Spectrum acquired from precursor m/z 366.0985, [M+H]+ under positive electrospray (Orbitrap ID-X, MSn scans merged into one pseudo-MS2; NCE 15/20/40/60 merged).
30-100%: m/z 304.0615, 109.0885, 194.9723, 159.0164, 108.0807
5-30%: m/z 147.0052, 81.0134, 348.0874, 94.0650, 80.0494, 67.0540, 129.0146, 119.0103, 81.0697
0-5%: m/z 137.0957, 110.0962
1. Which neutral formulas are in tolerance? C15H18F3NO4S (+1.0 ppm), C11H22Cl2FN3O5 (-2.3 ppm), C16H14F3N5S (-2.7 ppm), C11H20N5O5PS (-2.9 ppm), C12H26Cl2NO5P (-3.7 ppm); 58 CHNOPSFCl formulas within 5 ppm
2. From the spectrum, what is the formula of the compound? C15H18F3NO4S
3. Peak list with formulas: 348.0874 C15H17F3NO3S+; 304.0615 C13H13F3NO2S+; 194.9723 C6H2F3O2S+; 109.0885 C7H11N+; 108.0807 C7H10N+
4. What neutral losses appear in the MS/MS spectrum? H2O (water) to 348.0874
5. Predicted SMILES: CC(CC(=O)O)C1CCCN(S(=O)(=O)c2ccc(F)c(F)c2F)C1
